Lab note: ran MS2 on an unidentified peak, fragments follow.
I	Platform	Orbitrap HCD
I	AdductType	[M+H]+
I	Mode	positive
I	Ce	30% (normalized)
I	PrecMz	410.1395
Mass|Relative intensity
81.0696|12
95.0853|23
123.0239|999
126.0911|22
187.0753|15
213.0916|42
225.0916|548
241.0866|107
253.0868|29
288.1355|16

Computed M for [M+H]+: 410.1395 - 1.0073 = 409.1322
Of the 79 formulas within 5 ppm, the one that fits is C23H20FNO5 (-0.8 ppm, RDBE 14).
Assigned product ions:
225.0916 C15H13O2+, loss of C8H8FNO3
213.0916 C14H13O2+, loss of C9H8FNO3
123.0239 C7H4FO+, loss of C16H17NO4
Putative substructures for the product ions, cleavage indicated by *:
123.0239 *C(=O)c1ccc(F)cc1
Output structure COc1ccc2cc(OCC3(C(=O)O)CN(C(=O)c4ccc(F)cc4)C3)ccc2c1, formula C23H20FNO5.
What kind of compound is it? Benzenoids / Naphthalenes
